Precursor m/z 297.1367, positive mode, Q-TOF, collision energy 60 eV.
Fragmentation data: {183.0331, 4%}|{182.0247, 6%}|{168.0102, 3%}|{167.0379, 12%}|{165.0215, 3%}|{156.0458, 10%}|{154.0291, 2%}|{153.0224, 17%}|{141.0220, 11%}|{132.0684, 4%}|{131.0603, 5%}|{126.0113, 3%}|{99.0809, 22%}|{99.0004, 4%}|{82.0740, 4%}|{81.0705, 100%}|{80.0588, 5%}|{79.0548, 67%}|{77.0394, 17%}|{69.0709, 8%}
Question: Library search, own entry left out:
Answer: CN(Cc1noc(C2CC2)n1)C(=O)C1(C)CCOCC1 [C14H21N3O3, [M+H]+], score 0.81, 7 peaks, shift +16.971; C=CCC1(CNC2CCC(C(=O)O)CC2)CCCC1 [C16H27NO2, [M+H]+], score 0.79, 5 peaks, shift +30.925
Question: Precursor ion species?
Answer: [M+H]+
Question: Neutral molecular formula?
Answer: C15H21ClN2O2
Question: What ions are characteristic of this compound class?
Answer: 77.0394 = phenyl
Question: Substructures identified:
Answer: amide, aniline nitrogen, benzene ring, aryl chloride
Question: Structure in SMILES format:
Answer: CN(C)c1c(Cl)cccc1NC(=O)C1CC(C)CCO1
